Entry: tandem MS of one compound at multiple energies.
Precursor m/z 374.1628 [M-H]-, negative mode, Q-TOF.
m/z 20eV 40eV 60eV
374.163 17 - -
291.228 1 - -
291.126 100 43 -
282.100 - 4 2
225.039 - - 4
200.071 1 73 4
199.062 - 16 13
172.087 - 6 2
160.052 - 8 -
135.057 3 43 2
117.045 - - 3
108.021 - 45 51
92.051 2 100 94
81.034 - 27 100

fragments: 291.126 C17H15N4O-; 199.062 C10H7N4O-; 135.057 C7H7N2O-; 108.021 C4H2N3O-; 92.051 C6H6N-
formula: C21H21N5O2
name: N-(1-benzyl-1H-pyrazol-3-yl)-4-[(cyclopropylcarbamoyl)amino]benzamide
smiles: O=C(Nc1ccc(C(=O)Nc2ccn(Cc3ccccc3)n2)cc1)NC1CC1
